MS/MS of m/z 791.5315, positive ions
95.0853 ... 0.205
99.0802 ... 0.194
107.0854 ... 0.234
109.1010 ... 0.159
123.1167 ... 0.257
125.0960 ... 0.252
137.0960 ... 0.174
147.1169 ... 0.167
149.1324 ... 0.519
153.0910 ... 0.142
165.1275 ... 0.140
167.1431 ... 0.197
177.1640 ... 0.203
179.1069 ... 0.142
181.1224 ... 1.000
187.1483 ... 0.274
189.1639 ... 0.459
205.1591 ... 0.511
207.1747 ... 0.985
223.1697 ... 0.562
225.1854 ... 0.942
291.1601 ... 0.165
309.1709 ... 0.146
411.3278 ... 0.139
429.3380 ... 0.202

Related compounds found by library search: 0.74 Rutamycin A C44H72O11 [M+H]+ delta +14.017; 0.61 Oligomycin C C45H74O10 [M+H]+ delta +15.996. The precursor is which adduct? [M+H]+. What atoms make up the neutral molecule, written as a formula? C45H74O11. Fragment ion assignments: 181.1224 C11H17O2+; 149.1324 C11H17+; 125.0960 C8H13O+; 123.1167 C9H15+; 107.0854 C8H11+. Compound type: Phenylpropanoids and polyketides / Macrolides and analogues. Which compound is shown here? Oligomycin A. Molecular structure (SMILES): CCC1C=CC=CCC(C)C(O)C(C)(O)C(=O)C(C)C(O)C(C)C(=O)C(C)C(O)C(C)C=CC(=O)OC2C(C)C(CC1)OC1(CCC(C)C(CC(C)O)O1)C2C. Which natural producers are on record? Streptomyces avermitilis, Streptomyces libani, Streptomyces diastatochromogenes and 8 more. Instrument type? Orbitrap ID-X. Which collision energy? 20% (normalized).
